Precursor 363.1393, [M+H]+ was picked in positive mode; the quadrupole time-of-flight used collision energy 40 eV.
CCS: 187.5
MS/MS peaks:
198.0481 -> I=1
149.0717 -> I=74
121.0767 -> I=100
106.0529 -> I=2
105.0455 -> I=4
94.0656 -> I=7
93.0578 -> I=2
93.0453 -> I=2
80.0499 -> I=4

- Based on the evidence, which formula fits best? C18H20ClFN4O
- Report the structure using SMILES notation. Cn1ncc(C(=O)NC2CCN(c3ccc(Cl)c(F)c3)C2)c1C1CC1
